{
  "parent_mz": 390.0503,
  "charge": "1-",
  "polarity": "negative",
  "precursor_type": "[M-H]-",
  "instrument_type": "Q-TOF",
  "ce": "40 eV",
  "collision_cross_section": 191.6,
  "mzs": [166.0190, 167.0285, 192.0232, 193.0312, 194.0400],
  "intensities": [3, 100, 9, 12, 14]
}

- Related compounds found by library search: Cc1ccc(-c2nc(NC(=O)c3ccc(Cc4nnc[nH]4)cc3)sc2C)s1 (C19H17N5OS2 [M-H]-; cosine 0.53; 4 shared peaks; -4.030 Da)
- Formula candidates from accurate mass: C16H14FN5O2S2 (+0.7 ppm), C21H8F3N3O2 (+1.8 ppm), C12H14FN5O7S (-5.7 ppm), C16H11F2N5O3S (+6.4 ppm), C13H10FN9O3S (-9.1 ppm); 192 CHNOPSFCl formulas within 10 ppm
- Best-fit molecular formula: C16H14FN5O2S2
- Major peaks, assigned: 167.0285 C7H7N2OS-
- Assigned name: N-(4-fluorophenyl)-5-{[(4-hydroxy-5,6-dimethylpyrimidin-2-yl)sulfanyl]methyl}-1,3,4-thiadiazole-2-carboxamide
- Please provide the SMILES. Cc1nc(SCc2nnc(C(=O)Nc3ccc(F)cc3)s2)nc(O)c1C
